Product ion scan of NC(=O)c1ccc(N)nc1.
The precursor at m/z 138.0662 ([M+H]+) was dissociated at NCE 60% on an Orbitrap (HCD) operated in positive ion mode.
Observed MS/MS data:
'78.034': 100 | '111.055': 98 | '96.044': 97 | '44.013': 86 | '51.023': 26 | '93.045': 25 | '66.034': 24 | '95.060': 23 | '86.003': 23 | '52.018': 16
